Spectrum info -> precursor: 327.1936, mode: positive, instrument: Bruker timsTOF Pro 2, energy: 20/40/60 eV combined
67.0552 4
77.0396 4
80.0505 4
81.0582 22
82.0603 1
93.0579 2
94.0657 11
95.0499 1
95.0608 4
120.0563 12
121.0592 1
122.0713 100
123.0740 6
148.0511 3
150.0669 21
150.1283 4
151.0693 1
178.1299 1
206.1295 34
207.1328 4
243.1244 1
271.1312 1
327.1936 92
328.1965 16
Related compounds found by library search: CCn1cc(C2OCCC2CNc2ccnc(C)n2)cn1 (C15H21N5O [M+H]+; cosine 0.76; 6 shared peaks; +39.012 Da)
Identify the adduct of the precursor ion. [M+H]+
Exact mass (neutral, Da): 326.1855
Possible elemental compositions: C17H22N6O (+2.5 ppm), C17H30N2S2 (+3.9 ppm), C13H28ClFN4O2 (-6.6 ppm); 33 CHNOPSFCl formulas within 10 ppm
Molecular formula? C17H22N6O
Which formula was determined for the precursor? C17H23N6O+
Which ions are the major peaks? 206.1295 C11H16N3O+, 150.0669 C7H8N3O+, 122.0713 C6H8N3+, 120.0563 C6H6N3+, 81.0582 C5H7N+
Annotated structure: CC(C)Cn1nnc2c1CC(c1nc(-c3ccn(C)c3)no1)CC2
